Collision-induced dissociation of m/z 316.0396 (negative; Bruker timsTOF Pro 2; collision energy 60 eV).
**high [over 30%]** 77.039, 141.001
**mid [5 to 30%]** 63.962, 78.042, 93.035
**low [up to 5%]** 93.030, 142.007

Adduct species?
[M-H]-
Top-ranked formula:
C14H11N3O4S
Formula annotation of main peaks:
141.001 C6H5O2S-, 77.039 C6H5-, 63.962 O2S-
Groups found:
carboxylic acid, aniline nitrogen, sulfonamide, benzene ring, pyrazole
Output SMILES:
O=C(O)c1n[nH]c2ccc(NS(=O)(=O)c3ccccc3)cc12
